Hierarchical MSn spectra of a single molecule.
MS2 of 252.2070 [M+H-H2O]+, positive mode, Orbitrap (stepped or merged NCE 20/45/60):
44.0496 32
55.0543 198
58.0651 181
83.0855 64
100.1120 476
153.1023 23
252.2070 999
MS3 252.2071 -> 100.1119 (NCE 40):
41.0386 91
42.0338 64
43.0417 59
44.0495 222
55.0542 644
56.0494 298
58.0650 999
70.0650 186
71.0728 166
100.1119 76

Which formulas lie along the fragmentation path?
C14H26N3O+ -(C8H12N2O)-> C6H14N+
What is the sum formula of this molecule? C14H27N3O2
Structural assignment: CCC(N)(CC)CNC(=O)C12CNCC1CCOC2
